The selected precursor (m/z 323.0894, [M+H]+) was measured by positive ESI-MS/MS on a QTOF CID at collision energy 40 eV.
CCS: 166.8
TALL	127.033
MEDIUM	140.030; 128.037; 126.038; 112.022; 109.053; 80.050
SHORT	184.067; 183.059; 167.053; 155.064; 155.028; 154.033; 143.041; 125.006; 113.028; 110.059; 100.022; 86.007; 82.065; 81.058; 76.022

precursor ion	C15H19N2O2S2+
fragments	184.067 C8H12N2OS+, 140.030 C7H8OS+, 127.033 C5H7N2S+, 112.022 C5H6NS+, 100.022 C4H6NS+, 86.007 C3H4NS+
formula	C15H18N2O2S2
rdbe	8
smiles	CSc1ccc(OC(C)C(=O)NCc2cnc(C)s2)cc1
